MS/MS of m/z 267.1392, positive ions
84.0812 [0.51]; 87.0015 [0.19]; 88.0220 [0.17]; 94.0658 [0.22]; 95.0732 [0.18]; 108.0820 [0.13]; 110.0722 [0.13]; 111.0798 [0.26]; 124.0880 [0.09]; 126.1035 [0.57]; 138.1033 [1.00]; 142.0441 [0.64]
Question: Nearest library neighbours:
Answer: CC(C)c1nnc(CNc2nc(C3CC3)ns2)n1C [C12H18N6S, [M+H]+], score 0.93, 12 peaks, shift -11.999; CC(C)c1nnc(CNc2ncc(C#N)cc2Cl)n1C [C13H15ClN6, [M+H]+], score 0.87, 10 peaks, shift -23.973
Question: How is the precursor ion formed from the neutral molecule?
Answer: [M+H]+
Question: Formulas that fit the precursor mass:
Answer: C11H18N6S (+2.1 ppm), C10H20ClFN4O (+3.6 ppm), C8H16F2N6O2 (+6.2 ppm); 16 CHNOPSFCl formulas within 10 ppm
Question: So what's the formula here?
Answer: C11H18N6S
Question: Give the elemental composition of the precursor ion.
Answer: C11H19N6S+
Question: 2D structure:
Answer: CC(C)c1nnc(CNc2nc(CC)ns2)n1C
Question: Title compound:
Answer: 3-ethyl-N-{[4-methyl-5-(propan-2-yl)-4H-1,2,4-triazol-3-yl]methyl}-1,2,4-thiadiazol-5-amine
Question: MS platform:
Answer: Bruker timsTOF Pro 2
Question: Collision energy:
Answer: 40 eV
Question: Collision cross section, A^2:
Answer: 164.2
